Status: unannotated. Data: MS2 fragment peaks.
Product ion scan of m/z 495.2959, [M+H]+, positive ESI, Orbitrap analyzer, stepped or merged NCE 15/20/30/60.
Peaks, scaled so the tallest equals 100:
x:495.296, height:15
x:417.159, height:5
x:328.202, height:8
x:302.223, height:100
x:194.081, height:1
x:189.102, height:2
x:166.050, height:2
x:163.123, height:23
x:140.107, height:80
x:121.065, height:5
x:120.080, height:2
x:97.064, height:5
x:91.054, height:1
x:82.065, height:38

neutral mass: 494.2893
precursor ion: C28H39N4O4+
fragments: 302.223 C18H28N3O+; 140.107 C8H14NO+; 82.065 C5H8N+
formula: C28H38N4O4
rdbe: 12
groups: ester, amide, aniline nitrogen, benzene ring, piperidine, piperazine
smiles: N1(C(=O)c2[nH]c(C)c(C(=O)OCC)c2C)CCC(C(C)C(=O)N2CCN(c3ccccc3)CC2)CC1
